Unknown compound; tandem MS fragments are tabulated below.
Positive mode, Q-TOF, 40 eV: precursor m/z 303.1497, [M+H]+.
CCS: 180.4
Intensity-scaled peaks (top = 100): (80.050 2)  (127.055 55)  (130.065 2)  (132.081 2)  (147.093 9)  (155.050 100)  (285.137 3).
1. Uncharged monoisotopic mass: 302.1419
2. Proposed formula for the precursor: C20H19N2O+
3. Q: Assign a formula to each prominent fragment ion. 155.050 C11H7O+; 147.093 C9H11N2+; 127.055 C10H7+
4. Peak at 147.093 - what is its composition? C9H11N2+
5. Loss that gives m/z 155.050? C9H12N2
6. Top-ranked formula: C20H18N2O
7. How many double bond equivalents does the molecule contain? 13
8. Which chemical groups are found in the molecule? amide; benzene ring; pyridine; pyrrolidine
9. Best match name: 3-[1-(naphthalene-2-carbonyl)pyrrolidin-2-yl]pyridine
10. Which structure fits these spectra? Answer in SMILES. c1ccc(C2CCCN2C(=O)c2ccc3ccccc3c2)cn1
